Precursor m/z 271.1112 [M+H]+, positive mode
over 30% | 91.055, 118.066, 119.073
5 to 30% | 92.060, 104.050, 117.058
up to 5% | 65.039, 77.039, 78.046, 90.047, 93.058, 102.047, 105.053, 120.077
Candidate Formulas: C12H18N2O3S (+0.4 ppm), C11H20ClFO4 (+1.9 ppm), C13H11FN6 (+3.7 ppm); 30 CHNOPSFCl formulas within 10 ppm
Formula: C12H18N2O3S
Fragments: 118.066 C8H8N+; 117.058 C8H7N+; 91.055 C7H7+
Diagnostic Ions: 91.055 = benzyl/tropylium
Rdbe: 5
Smiles: CCC(=O)NC(C)c1ccccc1NS(C)(=O)=O
Instrument: Bruker timsTOF Pro 2
Collision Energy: 60 eV
Ccs: 157.7
